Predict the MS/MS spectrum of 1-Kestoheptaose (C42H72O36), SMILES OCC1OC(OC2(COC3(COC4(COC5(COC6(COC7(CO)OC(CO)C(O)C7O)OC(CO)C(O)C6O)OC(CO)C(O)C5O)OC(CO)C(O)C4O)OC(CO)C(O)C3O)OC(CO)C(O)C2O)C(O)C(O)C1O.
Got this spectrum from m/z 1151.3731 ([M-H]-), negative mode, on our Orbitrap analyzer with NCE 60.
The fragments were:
strong (>30%): 71.013 [C3H3O2-] 89.024 101.024 [C4H5O3-] 113.024 [C5H5O3-]
